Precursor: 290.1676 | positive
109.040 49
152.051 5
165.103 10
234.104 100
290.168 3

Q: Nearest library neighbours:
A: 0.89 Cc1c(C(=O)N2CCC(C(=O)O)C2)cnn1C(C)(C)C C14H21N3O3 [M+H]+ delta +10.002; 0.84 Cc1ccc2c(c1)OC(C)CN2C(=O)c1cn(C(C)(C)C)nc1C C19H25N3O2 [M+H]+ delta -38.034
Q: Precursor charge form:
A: [M+H]+
Q: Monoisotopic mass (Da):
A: 289.1590
Q: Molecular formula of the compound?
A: C16H20FN3O
Q: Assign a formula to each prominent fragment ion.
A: 234.104 C12H13FN3O+; 165.103 C9H13N2O+; 152.051 C8H7FNO+; 109.040 C5H5N2O+
Q: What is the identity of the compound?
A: 1-tert-butyl-N-(2-fluorophenyl)-N,5-dimethyl-1H-pyrazole-3-carboxamide
Q: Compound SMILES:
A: CC(C)(C)n1nc(C(=O)N(C)c2ccccc2F)cc1C
Q: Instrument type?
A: Bruker timsTOF Pro 2
Q: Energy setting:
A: 20 eV
